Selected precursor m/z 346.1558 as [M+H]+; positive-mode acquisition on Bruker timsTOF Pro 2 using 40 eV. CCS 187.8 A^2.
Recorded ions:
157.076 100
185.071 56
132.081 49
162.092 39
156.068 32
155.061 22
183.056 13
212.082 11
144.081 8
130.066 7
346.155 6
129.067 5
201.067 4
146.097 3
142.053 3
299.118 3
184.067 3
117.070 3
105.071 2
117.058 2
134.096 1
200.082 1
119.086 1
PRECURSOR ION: C21H20N3O2+
FORMULA: C21H19N3O2
RDBE: 14
SMILES: O=C(c1cncc(-c2ccccn2)c1)N1CCc2ccccc2C1CO
